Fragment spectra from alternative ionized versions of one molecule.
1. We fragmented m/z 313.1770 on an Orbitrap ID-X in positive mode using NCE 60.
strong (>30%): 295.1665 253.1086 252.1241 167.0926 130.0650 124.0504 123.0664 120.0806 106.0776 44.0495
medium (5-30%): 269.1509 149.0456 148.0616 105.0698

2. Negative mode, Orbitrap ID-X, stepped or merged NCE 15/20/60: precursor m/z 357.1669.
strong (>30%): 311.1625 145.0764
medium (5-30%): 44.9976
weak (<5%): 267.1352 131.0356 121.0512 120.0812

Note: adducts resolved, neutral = 312.1697 from 313.1770 as [M+H]+; 312.1687 from 357.1669 as [M+HCOO]-.
{"formula": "C16H20N6O", "fragments": "from the [M+H]+ precursor, 295.1665 C16H19N6+, 252.1241 C14H14N5+, 120.0806 C8H10N+, 106.0776 C8H10+, 44.0495 C2H6N+", "smiles": "Cc1cc(C)cc(Nc2nc(NCCO)c3cnn(C)c3n2)c1"}
